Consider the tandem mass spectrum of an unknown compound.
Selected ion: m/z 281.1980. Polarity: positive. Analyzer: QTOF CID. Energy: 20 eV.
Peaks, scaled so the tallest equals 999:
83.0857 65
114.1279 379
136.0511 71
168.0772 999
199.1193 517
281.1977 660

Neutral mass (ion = [M+H]+): 281.1980 - 1.0073 = 280.1907 Da.
Even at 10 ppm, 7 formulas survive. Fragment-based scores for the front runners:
C14H24N4O2 +2.8 ppm, 100%
C12H29N2O3P -3.1 ppm, 100%
C13H29ClN2O2 -3.7 ppm, 71%
C9H25ClN8 +5.9 ppm, 100%
C14H24N4O2 and C9H25ClN8 explain the fragments about equally well. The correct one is C14H24N4O2 (+2.8 ppm, RDBE 5).
Assigned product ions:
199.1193 C8H15N4O2+, loss of C6H10
168.0772 C7H10N3O2+, loss of C7H15N
136.0511 C6H6N3O+, loss of C8H19NO
114.1279 C7H16N+, loss of C7H9N3O2
83.0857 C6H11+, loss of C8H14N4O2
Parts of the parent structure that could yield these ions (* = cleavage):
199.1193 *N(C)C(=O)Nc1cnn(CCOC)c1
168.0772 *C(=O)Nc1cnn(CCOC)c1
136.0511 *CCn1cc(NC(*)=O)cn1
114.1279 *N(C)C(C)C1(C)CC1
Annotation: c1nn(CCOC)cc1NC(=O)N(C)C(C)C1(C)CC1, C14H24N4O2
